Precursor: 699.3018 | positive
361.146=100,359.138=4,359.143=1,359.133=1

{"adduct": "[2M+Na]+", "formula": "C16H20F2N4O2", "instrument": "Bruker timsTOF Pro 2", "collision_energy": "40 eV", "ccs": "249.1"}
